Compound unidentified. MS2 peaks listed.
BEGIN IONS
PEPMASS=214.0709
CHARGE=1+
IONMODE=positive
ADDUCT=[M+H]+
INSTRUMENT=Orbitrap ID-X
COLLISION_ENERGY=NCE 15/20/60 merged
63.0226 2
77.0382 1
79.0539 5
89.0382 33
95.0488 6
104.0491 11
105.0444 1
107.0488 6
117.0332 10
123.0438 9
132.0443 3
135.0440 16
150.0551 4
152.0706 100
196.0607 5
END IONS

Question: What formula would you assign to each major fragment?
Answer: 152.0706 C8H10NO2+, 135.0440 C8H7O2+, 89.0382 C7H5+
Question: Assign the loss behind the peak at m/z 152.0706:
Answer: CH2O3
Question: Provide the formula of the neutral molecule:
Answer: C9H11NO5
Question: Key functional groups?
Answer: carboxylic acid, phenol, alcohol, primary amine, benzene ring
Question: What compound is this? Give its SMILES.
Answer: NC(C(=O)O)C(O)c1ccc(O)c(O)c1
Question: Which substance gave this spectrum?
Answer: droxidopa
